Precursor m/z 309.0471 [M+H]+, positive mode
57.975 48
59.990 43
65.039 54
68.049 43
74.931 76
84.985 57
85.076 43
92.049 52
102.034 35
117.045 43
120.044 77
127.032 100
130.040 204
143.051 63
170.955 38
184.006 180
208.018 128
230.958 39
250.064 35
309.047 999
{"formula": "C12H12N4O2S2", "smiles": "CCCc1nnc(NC2=NS(=O)(=O)c3ccccc32)s1", "instrument": "Orbitrap ID-X, MSn scans merged into one pseudo-MS2", "collision_energy": "stepped or merged NCE 20/40/45/60"}
